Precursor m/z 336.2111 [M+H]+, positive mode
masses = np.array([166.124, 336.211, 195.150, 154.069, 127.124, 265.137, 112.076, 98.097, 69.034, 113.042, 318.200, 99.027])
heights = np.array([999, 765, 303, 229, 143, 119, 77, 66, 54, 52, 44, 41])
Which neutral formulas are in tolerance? C18H29N3OS (+2.1 ppm), C17H31ClFNO2 (+3.2 ppm), C19H30NO2P (+7.2 ppm), C8H24F3N9O2 (+9.9 ppm); 21 CHNOPSFCl formulas within 10 ppm. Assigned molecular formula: C18H29N3OS. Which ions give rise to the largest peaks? 195.150 C11H19N2O+, 166.124 C10H16NO+, 154.069 C8H12NS+. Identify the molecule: 1-[(4-tert-butyl-1,3-thiazol-2-yl)methyl]-4-cyclopropanecarbonyl-2,2-dimethylpiperazine. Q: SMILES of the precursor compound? CC1(C)CN(C(=O)C2CC2)CCN1Cc1nc(C(C)(C)C)cs1. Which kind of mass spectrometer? Bruker timsTOF Pro 2. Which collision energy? 20/40/60 eV combined. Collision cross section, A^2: 185.0.
